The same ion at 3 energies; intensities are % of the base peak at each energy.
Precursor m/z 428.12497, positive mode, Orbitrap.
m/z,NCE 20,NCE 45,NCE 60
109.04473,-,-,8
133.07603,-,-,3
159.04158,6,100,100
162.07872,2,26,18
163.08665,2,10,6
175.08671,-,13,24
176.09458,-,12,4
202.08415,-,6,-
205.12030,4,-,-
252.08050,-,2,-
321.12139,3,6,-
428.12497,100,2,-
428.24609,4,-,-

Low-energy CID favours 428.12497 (C19H21F3N3O3S+), whereas high-energy CID favours 159.04158 (C8H6F3+).
Adduct: [M+H]+
Fragments: 176.09458 C10H12N2O+; 175.08671 C10H11N2O+; 162.07872 C9H10N2O+; 159.04158 C8H6F3+
Formula: C19H20F3N3O3S
Smiles: c1(C(F)(F)F)ccc(CS(=O)(=O)NCCn2nc(C)c(-c3ccco3)c2C)cc1
